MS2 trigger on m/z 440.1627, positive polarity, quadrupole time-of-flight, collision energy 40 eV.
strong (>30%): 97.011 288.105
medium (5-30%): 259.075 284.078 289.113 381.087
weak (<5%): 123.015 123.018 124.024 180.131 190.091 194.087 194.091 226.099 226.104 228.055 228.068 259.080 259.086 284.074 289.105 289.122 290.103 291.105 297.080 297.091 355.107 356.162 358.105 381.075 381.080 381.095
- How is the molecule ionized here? [M+Na]+
- If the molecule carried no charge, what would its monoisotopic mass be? 417.1722
- Elemental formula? C21H27N3O4S
- Proposed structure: CCCNC(=O)NC(=O)CN1CCc2cc(OC)c(OC)cc2C1c1cccs1
